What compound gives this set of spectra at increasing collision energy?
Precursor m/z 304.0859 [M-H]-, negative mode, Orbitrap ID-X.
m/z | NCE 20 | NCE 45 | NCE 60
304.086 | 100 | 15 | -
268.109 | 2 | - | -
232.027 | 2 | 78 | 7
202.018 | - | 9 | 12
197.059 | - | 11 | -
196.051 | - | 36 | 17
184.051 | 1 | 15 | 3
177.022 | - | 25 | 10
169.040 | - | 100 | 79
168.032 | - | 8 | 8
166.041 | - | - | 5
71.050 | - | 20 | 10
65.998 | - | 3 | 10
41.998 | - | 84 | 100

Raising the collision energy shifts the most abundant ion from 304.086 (C15H15ClN3O2-) to 41.998 (CNO-).
1. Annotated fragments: 232.027 C11H7ClN3O-; 202.018 C10H5ClN3-; 197.059 C11H7N3O-; 196.051 C11H6N3O-; 184.051 C10H6N3O-; 177.022 C9H6ClN2-; 169.040 C10H5N2O-; 71.050 C4H7O-
2. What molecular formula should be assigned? C15H16ClN3O2
3. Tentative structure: CCC1(O)CN(C(=O)c2cn[nH]c2-c2ccccc2Cl)C1
